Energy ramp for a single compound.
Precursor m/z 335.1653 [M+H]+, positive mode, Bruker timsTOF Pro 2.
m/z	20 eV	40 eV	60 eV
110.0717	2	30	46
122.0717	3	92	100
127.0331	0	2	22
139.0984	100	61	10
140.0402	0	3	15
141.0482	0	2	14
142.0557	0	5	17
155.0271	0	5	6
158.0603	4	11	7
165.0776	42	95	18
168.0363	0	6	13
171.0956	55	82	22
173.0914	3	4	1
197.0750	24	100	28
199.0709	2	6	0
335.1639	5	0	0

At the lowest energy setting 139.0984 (C6H11N4+) is the base peak; at the highest, 122.0717 (C6H8N3+) is.
Which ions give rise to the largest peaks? 197.0750 C9H13N2OS+, 171.0956 C8H15N2S+, 165.0776 C7H9N4O+, 142.0557 C6H10N2S+, 141.0482 C6H9N2S+, 140.0402 C6H8N2S+, 139.0984 C6H11N4+, 127.0331 C5H7N2S+
Determine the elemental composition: C15H22N6OS
Translate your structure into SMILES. C1Cc2nnc(CNC(=O)Nc3nc(CCC)c(CC)s3)n2C1
